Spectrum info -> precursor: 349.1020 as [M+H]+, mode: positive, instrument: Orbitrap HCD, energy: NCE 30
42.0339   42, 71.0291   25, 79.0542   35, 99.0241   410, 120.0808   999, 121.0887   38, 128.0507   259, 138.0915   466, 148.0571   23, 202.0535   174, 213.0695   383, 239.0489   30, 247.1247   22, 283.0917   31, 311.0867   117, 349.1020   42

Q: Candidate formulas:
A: C14H18F2N2O4S (-2.3 ppm), C13H21F4O2PS (+3.2 ppm), C14H24ClF3S2 (-3.7 ppm), C16H22ClFO3S (-4.3 ppm), C11H20Cl2F2N4O2 (+4.6 ppm); 52 CHNOPSFCl formulas within 5 ppm
Q: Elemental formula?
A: C14H18F2N2O4S
Q: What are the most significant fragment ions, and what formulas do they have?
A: 213.0695 C9H13N2O2S+, 128.0507 C6H7FNO+, 120.0808 C8H10N+, 99.0241 C5H4FO+, 42.0339 C2H4N+
Q: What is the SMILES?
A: CN(C)c1cccc(S(=O)(=O)N2CCC(F)(F)C(C(=O)O)C2)c1
